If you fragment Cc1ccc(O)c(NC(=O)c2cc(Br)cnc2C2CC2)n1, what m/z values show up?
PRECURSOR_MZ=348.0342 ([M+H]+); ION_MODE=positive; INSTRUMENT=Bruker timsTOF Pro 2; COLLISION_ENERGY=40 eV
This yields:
108.0450, 11
117.0579, 100
125.0716, 12
145.0529, 47
169.9603, 6
194.9683, 8
195.9762, 47
197.9916, 14
222.9872, 11
223.9712, 96
330.0247, 15
